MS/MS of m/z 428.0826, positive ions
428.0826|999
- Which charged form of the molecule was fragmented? [M+H]+
- Calc. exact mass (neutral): 427.0757
- Proposed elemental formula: C21H18ClN3O3S
- Instrument: Orbitrap ID-X
- CE: NCE 20%
